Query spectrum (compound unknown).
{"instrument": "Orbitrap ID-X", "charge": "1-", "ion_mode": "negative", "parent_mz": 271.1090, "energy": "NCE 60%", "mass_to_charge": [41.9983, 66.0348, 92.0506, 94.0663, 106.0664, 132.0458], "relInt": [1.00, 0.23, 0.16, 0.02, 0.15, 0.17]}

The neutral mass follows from [M-H]- as 271.1090 + 1.0073 = 272.1163 Da.
Mass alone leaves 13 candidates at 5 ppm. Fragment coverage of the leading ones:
C15H16N2O3 +0.7 ppm, 100%
C8H16N8OS -1.8 ppm, 100%
C12H17FN2O4 -3.5 ppm, 100%
Rather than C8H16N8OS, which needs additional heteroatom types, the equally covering C15H16N2O3 is selected (+0.7 ppm, RDBE 9).
Here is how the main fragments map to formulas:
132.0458 C8H6NO-, loss of C7H9NO2
106.0664 C7H8N-, loss of C8H7NO3
92.0506 C6H6N-, loss of C9H9NO3
66.0348 C4H4N-, loss of C11H11NO3
41.9983 CNO-, loss of C14H15NO2; cyanate
Observed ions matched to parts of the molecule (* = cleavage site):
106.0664 *Nc1cc(*)ccc1C
92.0506 *C1(C#N)CCCC1
Verdict: 3-(1-cyanocyclopentaneamido)-4-methylbenzoic acid, formula C15H16N2O3, SMILES Cc1ccc(C(=O)O)cc1NC(=O)C1(C#N)CCCC1.
